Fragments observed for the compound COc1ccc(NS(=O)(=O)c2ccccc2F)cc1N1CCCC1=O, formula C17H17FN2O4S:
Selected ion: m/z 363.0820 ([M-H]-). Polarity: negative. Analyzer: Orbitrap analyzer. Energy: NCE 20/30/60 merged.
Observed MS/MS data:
95.0302 (100), 158.9923 (73), 363.0820 (73), 348.0585 (71), 139.0202 (3), 75.0239 (3), 93.0345 (2)
